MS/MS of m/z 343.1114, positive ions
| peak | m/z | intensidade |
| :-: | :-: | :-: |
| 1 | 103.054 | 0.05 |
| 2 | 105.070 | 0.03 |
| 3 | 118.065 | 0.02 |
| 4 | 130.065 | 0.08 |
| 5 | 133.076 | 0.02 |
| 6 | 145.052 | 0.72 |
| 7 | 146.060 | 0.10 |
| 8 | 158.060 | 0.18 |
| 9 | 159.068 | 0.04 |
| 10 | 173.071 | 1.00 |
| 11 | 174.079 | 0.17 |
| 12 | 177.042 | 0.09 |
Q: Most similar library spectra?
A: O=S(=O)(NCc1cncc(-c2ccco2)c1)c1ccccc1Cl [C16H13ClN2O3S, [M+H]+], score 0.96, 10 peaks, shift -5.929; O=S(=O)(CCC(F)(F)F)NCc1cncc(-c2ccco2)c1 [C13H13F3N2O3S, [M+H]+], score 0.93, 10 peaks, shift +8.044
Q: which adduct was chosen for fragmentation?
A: [M+H]+
Q: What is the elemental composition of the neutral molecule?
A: C18H18N2O3S
Q: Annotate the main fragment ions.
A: 174.079 C10H10N2O+, 173.071 C10H9N2O+, 158.060 C10H8NO+, 146.060 C9H8NO+, 145.052 C9H7NO+
Q: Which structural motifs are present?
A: sulfonamide, benzene ring, pyridine, furan
Q: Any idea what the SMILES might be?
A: Cc1ccc(S(=O)(=O)NCc2cncc(-c3ccco3)c2)cc1C
Q: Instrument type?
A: Orbitrap ID-X
Q: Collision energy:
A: NCE 60%
